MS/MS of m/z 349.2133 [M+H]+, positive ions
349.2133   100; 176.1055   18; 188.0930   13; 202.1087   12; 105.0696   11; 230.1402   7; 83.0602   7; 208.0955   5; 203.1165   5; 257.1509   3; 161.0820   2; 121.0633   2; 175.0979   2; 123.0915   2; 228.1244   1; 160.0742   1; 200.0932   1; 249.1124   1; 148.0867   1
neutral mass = 348.2062
formula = C20H24N6
smiles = Cc1nccn1-c1cc(N2CCN(CCc3ccccc3)CC2)ncn1
instrument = Orbitrap ID-X
collision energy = stepped or merged NCE 20/60
